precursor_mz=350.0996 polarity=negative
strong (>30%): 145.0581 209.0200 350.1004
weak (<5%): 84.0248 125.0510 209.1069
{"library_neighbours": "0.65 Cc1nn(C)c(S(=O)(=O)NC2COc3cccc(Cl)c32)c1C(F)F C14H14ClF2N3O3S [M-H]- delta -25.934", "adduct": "[M-H]-", "candidate_formulas": "C13H19F2N3O4S (+1.3 ppm), C11H21F4N3OS2 (+1.9 ppm), C19H17N3O2S (+7.8 ppm); 91 CHNOPSFCl formulas within 10 ppm", "formula": "C13H19F2N3O4S", "precursor_ion": "C13H18F2N3O4S-", "fragments": "209.0200 C6H7F2N2O2S-, 145.0581 C6H7F2N2-", "smiles": "Cc1nn(C)c(S(=O)(=O)N2CCCC(C)C2C(=O)O)c1C(F)F", "name": "1-{[4-(difluoromethyl)-1,3-dimethyl-1H-pyrazol-5-yl]sulfonyl}-3-methylpiperidine-2-carboxylic acid", "instrument": "Bruker timsTOF Pro 2", "collision_energy": "20 eV", "ccs": "171.2"}
